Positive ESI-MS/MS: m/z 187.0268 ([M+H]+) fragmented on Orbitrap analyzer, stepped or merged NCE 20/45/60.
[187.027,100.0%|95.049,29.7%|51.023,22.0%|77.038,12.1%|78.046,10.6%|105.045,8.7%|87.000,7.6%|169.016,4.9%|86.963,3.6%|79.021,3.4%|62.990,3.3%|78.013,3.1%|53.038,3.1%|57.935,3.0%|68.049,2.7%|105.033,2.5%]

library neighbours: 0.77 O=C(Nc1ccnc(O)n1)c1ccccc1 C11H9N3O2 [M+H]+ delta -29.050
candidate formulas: C7H7ClN2O2 (-0.4 ppm), C6H7N2O3P (+0.5 ppm), C5H3FN4O3 (+3.3 ppm)
formula: C7H7ClN2O2
fragments: 169.016 C7H6ClN2O+, 105.045 C6H5N2+
neutral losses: H2O (water) to 169.016
smiles: O=C(O)c1n[nH]c(C2CC2)c1Cl
